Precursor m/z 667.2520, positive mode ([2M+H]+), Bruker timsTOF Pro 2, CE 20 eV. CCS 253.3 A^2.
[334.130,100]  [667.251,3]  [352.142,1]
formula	C18H15N5O2
